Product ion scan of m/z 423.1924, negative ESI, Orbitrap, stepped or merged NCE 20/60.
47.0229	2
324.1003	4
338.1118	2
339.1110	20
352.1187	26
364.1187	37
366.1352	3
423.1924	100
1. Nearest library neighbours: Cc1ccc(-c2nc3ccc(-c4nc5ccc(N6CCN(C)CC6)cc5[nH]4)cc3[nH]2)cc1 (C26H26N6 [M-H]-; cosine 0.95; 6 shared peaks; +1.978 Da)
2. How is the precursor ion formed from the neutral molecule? [M-H]-
3. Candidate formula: C25H24N6O
4. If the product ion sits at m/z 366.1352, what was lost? C3H7N
5. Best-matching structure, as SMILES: CN1CCN(c2ccc3nc(-c4ccc5nc(-c6cccc(O)c6)[nH]c5c4)[nH]c3c2)CC1
6. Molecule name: meta-Hoechst
